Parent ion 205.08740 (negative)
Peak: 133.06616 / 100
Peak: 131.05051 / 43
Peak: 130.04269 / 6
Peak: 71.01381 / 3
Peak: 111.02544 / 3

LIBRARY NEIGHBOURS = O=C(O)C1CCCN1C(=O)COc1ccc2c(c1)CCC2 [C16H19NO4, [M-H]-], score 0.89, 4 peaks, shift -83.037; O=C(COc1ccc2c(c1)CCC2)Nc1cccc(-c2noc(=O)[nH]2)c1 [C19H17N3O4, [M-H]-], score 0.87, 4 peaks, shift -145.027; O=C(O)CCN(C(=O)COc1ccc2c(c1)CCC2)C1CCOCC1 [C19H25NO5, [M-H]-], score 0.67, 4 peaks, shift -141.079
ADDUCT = [M-H]-
FORMULA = C12H14O3
RDBE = 6
SMILES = CC(Oc1ccc2c(c1)CCC2)C(=O)O
INSTRUMENT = Orbitrap ID-X
COLLISION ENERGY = NCE 60
